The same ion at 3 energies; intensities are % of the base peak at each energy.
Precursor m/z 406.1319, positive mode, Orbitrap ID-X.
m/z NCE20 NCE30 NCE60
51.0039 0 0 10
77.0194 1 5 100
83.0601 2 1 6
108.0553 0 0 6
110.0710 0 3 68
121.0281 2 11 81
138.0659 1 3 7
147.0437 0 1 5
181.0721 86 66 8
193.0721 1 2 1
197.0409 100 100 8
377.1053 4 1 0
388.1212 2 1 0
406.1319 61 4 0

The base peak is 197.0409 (C10H7F2O2+) when the collision energy is low and 77.0194 (C3H3F2+) when it is high.
1. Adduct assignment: [M+H]+
2. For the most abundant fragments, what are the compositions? 197.0409 C10H7F2O2+; 181.0721 C7H9N4O2+; 121.0281 C7H5O2+; 110.0710 C5H8N3+; 77.0194 C3H3F2+; 51.0039 CHF2+
3. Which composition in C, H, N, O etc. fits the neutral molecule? C18H17F2N5O4
4. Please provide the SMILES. Cn1ccnc1C1(CNC(=O)c2ccc(OC3CC3(F)F)cc2)NC(=O)NC1=O
